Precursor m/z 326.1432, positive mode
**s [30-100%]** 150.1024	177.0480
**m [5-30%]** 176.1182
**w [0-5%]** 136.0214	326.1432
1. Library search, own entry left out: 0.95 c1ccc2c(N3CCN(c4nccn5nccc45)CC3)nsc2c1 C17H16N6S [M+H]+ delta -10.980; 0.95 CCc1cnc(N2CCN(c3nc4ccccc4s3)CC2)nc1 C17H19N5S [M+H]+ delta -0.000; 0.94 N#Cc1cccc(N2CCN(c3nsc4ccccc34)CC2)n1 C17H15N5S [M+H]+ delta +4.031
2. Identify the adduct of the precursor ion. [M+H]+
3. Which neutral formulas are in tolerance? C17H19N5S (-0.6 ppm), C11H18F3N5O3 (-0.8 ppm), C18H25Cl2N (-1.5 ppm), C15H26Cl2FNO (-5.0 ppm); 20 CHNOPSFCl formulas within 5 ppm
4. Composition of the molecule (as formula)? C17H19N5S
5. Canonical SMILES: c12ccccc1snc2N1CCN(c2nc(C)cc(C)n2)CC1
6. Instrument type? Orbitrap ID-X
7. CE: NCE 45
